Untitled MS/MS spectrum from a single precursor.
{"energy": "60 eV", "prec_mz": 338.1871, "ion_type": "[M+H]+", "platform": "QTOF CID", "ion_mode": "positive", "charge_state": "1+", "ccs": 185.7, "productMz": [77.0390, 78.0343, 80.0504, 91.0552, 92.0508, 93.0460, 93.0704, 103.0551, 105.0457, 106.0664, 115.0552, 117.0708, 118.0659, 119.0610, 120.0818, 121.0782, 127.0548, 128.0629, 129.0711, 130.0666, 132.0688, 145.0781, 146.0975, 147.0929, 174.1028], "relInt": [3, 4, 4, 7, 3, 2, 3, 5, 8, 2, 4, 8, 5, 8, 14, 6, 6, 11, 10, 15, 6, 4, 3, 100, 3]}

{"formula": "C20H23N3O2", "rdbe": "11", "groups": "amide, alcohol, benzene ring, pyridine, pyrrolidine", "smiles": "O=C(c1cc(N2CCCC2)ccn1)N1CCc2ccccc2C1CO", "name": "{2-[4-(pyrrolidin-1-yl)pyridine-2-carbonyl]-1,2,3,4-tetrahydroisoquinolin-1-yl}methanol"}
